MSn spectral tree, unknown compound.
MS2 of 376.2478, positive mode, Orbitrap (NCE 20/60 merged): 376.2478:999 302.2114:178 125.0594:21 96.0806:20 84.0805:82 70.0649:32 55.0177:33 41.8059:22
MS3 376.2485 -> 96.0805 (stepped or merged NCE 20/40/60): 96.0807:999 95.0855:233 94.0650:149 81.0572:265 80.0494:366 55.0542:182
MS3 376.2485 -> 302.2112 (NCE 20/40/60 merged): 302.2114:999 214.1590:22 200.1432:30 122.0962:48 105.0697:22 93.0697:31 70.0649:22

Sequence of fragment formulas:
C22H34NO4+ -(C16H24O4)-> C6H10N+
C22H34NO4+ -(C3H6O2)-> C19H28NO2+
Adduct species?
[M+H]+
What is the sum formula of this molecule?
C22H33NO4
Chemical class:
Stemona alkaloids
Metabolite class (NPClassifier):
Alkaloids; Ornithine alkaloids
Structure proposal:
CCC1C2CCCCN3C(C4CC(C)C(=O)O4)CC(C4C(C)C(=O)OC14)C23
Associated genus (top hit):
Stemona
